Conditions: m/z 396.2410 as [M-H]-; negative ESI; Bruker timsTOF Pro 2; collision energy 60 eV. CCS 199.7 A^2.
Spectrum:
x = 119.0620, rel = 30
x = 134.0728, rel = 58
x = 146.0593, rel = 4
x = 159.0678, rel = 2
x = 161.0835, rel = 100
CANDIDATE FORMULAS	C16H37Cl2N7 (-1.2 ppm), C22H31N5O2 (+1.3 ppm), C19H35ClF3N3 (+2.8 ppm), C18H37ClFN3O3 (-6.2 ppm), C15H36N5O5P (+7.2 ppm); 34 CHNOPSFCl formulas within 10 ppm
FORMULA	C22H31N5O2
PRECURSOR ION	C22H30N5O2-
FRAGMENTS	161.0835 C8H9N4-, 134.0728 C7H8N3-, 119.0620 C7H7N2-
SMILES	C1(NC(=O)CC2CCCC2)CCC(C(=O)Nc2ncnc3[nH]c(C)c(C)c23)CC1
NAME	4-(2-cyclopentylacetamido)-N-{5,6-dimethyl-7H-pyrrolo[2,3-d]pyrimidin-4-yl}cyclohexane-1-carboxamide
